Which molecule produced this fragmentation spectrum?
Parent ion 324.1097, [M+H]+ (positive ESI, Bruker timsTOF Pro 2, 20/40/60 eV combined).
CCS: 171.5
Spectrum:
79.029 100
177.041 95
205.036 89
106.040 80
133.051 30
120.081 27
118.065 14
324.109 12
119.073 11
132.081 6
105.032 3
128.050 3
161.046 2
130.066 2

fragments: 205.036 C8H5N4O3+; 177.041 C7H5N4O2+; 133.051 C6H5N4+; 120.081 C8H10N+; 79.029 C4H3N2+
formula: C16H13N5O3
groups: amide; benzene ring; pyrimidine
smiles: O=C(Cn1c(-c2ncccn2)noc1=O)N1CCc2ccccc21
